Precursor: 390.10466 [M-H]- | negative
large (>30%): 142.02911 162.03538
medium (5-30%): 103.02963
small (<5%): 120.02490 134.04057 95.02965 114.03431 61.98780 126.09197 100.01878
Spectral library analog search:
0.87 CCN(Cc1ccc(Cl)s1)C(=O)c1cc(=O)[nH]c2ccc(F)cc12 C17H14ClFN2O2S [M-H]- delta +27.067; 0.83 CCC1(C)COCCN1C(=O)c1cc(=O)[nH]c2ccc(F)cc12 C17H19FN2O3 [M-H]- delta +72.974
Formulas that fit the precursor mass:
C22H15F2N3O2 (-3.3 ppm), C13H17F3N7O2P (-3.6 ppm), C10H23Cl2N7O5 (-4.7 ppm); 68 CHNOPSFCl formulas within 5 ppm
What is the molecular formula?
C22H15F2N3O2
Fragment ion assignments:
142.02911 C9H4NO-, 134.04057 C8H5FN-, 120.02490 C7H3FN-, 103.02963 C6H3N2-, 95.02965 C6H4F-
Proposed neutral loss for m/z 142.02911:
C13H10F2N2O
What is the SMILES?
O=C(NC(c1cccc(F)c1)c1ccccn1)c1cc(=O)[nH]c2ccc(F)cc12
Instrument:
Orbitrap ID-X
Which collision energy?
NCE 60%
